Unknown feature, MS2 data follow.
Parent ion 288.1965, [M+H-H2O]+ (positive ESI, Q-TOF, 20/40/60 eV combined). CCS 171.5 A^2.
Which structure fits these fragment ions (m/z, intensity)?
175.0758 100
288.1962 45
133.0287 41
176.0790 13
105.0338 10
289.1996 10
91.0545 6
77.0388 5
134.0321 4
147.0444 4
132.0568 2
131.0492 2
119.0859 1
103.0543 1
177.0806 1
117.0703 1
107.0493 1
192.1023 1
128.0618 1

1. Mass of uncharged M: 305.1991
2. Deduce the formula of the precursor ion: C18H26NO2+
3. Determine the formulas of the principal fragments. 175.0758 C11H11O2+; 133.0287 C8H5O2+; 105.0338 C7H5O+; 91.0545 C7H7+; 77.0388 C6H5+
4. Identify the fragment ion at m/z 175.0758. C11H11O2+
5. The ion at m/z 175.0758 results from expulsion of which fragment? C7H15N
6. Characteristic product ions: 105.0338 = benzoyl, 77.0388 = phenyl
7. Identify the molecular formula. C18H27NO3
8. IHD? 6
9. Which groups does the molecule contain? amide, alcohol, benzene ring
10. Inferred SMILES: CC(C)C(NC(=O)c1cccc2c1OCC2(C)C)C(C)(C)O
